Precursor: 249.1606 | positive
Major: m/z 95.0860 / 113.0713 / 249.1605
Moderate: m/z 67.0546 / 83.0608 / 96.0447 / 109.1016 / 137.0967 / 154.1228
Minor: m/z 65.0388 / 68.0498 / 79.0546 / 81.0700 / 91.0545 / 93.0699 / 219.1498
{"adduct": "[M+H]+", "formula": "C14H20N2O2", "fragments": "113.0713 C5H9N2O+, 109.1016 C8H13+, 95.0860 C7H11+, 83.0608 C4H7N2+, 67.0546 C5H7+", "smiles": "C1CC(c2noc(CC3CC4CCC3C4)n2)CO1", "instrument": "Bruker timsTOF Pro 2", "collision_energy": "20/40/60 eV combined", "ccs": "158.6"}
